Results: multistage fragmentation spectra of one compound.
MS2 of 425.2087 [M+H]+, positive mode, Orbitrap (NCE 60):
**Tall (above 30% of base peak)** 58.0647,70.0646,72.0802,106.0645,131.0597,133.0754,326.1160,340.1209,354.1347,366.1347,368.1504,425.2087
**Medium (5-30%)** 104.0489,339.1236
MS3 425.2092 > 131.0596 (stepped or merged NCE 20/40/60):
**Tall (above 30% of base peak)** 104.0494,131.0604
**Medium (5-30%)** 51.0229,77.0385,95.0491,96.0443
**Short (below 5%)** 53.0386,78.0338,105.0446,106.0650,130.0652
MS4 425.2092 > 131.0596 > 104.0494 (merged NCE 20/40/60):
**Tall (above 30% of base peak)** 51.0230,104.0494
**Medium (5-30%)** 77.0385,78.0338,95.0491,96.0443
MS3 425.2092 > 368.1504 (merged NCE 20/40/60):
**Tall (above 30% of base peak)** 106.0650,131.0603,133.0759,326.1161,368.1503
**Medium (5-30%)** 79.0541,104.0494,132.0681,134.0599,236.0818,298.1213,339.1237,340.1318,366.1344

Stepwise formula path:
C25H25N6O+ -(C3H7N)-> C22H18N5O+
Question: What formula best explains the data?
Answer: C25H24N6O
Question: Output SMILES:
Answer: CN1CCN(c2ccc3nc(-c4ccc5nc(-c6cccc(O)c6)[nH]c5c4)[nH]c3c2)CC1
Question: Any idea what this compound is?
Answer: meta-Hoechst
